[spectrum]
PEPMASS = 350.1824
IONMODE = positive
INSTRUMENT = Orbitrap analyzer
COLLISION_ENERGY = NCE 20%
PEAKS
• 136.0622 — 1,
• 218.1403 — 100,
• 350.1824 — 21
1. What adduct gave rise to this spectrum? [M+H]+
2. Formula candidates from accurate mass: C16H23N5O4 (+0.3 ppm), C17H19N9 (-3.5 ppm), C15H28ClN3O4 (-4.9 ppm); 19 CHNOPSFCl formulas within 5 ppm
3. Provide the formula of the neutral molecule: C16H23N5O4
4. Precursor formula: C16H24N5O4+
5. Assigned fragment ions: 218.1403 C11H16N5+
6. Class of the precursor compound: Nucleosides, nucleotides, and analogues / Purine nucleosides
7. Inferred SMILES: OCC1OC(n2cnc3c(NC4CCCCC4)ncnc32)C(O)C1O
8. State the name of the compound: N6-Cyclohexyladenosine
